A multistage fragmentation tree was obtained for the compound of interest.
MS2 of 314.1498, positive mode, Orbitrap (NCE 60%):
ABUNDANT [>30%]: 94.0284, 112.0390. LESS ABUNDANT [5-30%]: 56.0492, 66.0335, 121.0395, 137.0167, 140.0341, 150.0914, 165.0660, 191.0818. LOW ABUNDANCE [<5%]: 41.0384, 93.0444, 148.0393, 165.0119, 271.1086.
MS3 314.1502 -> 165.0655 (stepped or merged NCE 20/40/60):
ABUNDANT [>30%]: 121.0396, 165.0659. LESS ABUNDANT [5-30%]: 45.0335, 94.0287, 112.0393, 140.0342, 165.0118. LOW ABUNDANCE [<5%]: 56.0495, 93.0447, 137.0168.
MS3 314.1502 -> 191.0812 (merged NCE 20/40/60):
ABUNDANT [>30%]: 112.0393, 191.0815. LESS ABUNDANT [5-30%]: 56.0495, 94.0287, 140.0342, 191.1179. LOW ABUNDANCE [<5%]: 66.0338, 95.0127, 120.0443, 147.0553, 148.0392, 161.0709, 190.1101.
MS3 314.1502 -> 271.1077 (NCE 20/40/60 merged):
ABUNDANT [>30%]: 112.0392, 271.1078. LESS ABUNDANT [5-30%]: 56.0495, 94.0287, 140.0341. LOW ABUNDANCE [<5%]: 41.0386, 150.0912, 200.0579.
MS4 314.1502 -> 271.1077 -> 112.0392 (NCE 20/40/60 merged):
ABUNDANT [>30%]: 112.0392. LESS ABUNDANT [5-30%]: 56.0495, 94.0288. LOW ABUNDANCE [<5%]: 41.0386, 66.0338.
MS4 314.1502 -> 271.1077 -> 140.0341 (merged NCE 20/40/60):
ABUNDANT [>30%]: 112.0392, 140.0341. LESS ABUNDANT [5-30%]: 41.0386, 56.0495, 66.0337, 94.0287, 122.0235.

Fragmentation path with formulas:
C17H20N3O3+ -(C9H11NO)-> C8H9N2O2+
C17H20N3O3+ -(C7H9NO)-> C10H11N2O2+
C17H20N3O3+ -(C2H5N)-> C15H15N2O3+
Adduct	[M+H]+
Formula	C17H19N3O3
Smiles	COc1cccc(N2CCN(C(=O)c3cccc(=O)[nH]3)CC2)c1
